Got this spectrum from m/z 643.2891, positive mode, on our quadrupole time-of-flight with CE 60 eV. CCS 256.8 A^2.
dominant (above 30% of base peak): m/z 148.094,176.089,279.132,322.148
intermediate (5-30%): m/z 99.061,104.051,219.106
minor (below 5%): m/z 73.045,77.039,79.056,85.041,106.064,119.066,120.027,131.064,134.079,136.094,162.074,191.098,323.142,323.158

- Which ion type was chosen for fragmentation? [2M+H]+
- Which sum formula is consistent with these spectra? C15H17F2N5O
- What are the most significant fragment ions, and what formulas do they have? 119.066 C6H9F2+; 99.061 C6H8F+
- Propose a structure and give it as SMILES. CC1(CC(F)F)CN(C(=O)Cn2nnnc2-c2ccccc2)C1
